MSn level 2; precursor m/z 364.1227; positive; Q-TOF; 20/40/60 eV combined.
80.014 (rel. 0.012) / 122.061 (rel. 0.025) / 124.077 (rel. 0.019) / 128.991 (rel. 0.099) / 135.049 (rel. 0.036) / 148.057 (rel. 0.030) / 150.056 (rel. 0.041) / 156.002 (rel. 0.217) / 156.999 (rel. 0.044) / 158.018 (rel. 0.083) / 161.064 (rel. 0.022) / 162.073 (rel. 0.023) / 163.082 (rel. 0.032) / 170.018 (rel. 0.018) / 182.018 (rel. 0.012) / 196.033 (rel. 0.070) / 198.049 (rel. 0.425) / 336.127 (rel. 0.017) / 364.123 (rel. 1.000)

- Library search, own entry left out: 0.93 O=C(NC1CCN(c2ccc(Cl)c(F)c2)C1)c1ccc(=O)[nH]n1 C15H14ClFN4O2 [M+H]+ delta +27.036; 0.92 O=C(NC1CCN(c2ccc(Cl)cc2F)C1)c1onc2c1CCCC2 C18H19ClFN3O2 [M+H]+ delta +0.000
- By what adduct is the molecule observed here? [M+H]+
- Chemical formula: C18H19ClFN3O2
- Precursor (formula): C18H20ClFN3O2+
- Proper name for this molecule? N-[1-(3-chloro-4-fluorophenyl)pyrrolidin-3-yl]-4,5,6,7-tetrahydro-2,1-benzoxazole-3-carboxamide
- Tentative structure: O=C(NC1CCN(c2ccc(F)c(Cl)c2)C1)c1onc2c1CCCC2
